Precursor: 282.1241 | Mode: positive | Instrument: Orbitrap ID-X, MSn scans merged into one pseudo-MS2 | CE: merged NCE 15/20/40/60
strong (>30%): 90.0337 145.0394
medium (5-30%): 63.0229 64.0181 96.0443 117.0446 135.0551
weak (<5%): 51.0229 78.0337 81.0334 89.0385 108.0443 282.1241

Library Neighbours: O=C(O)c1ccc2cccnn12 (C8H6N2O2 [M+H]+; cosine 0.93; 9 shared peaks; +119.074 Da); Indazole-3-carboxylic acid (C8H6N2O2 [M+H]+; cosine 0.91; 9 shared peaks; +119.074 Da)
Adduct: [M+H]+
Candidate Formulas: C9H15N9S (-1.0 ppm), C16H15N3O2 (+1.4 ppm), C10H21Cl2N5 (-2.1 ppm), C13H16FN3O3 (-2.7 ppm), C8H19N5O4S (+3.7 ppm); 12 CHNOPSFCl formulas within 5 ppm
Formula: C16H15N3O2
Smiles: COc1cc(C)ccc1NC(=O)c1cnn2ccccc12
